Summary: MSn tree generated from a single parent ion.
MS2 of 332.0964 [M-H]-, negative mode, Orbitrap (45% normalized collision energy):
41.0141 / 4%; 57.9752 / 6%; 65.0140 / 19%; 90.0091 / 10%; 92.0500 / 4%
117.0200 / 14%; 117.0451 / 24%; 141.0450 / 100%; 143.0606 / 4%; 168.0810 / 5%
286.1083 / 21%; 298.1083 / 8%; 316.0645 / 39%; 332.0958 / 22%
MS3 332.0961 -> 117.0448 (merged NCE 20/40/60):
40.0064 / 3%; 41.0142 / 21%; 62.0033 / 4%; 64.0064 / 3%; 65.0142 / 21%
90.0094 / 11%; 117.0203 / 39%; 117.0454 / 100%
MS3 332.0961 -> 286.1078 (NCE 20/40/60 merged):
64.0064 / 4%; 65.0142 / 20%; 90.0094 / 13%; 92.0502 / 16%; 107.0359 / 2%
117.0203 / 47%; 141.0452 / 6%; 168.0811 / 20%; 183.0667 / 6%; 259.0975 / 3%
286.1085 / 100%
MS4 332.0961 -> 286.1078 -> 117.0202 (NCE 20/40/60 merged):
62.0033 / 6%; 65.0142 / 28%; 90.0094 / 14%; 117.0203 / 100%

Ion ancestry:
C18H14N5S- -(CH2S)-> C17H12N5-
Q: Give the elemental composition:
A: C18H15N5S
Q: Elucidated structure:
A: CSc1nc(Nc2ccccc2)c2cnn(-c3ccccc3)c2n1
Q: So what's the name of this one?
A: 6-(methylsulfanyl)-N,1-diphenyl-1H-pyrazolo[3,4-d]pyrimidin-4-amine
